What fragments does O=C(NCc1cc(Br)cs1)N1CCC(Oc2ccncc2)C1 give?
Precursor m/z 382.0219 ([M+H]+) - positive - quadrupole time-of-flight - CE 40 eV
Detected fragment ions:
strong (over 30%): 96.045 [C5H6NO+] / 174.921 [C5H4BrS+]. medium (5 to 30%): 70.066 [C4H8N+]. weak (up to 5%): 78.034 [C5H4N+] / 125.072 [C6H9N2O+] / 286.988.
Collision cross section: 171.8
